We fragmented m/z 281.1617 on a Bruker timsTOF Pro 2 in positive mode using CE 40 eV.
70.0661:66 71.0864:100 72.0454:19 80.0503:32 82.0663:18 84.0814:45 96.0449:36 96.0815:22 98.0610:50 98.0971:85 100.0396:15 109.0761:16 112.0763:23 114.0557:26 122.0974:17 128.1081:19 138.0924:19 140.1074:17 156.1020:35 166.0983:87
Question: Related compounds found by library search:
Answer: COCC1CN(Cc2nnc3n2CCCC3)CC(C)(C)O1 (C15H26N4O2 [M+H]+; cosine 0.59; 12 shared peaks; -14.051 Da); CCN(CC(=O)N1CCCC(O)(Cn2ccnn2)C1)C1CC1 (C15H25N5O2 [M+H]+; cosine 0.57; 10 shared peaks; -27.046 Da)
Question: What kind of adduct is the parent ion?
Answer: [M+H]+
Question: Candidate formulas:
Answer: C13H20N4O3 (+3.2 ppm), C12H25ClN2O3 (-3.4 ppm), C11H22F2N4S (+3.9 ppm), C10H24N4O3S (-8.9 ppm); 13 CHNOPSFCl formulas within 10 ppm
Question: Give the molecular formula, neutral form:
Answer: C13H20N4O3
Question: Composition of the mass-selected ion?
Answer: C13H21N4O3+
Question: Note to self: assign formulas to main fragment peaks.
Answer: 166.0983 C8H12N3O+; 98.0610 C5H8NO+; 84.0814 C5H10N+; 71.0864 C5H11+; 70.0661 C4H8N+
Question: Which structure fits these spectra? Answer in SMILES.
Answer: CC(C)CCn1cc(C(=O)N2CCCC2C(=O)O)nn1
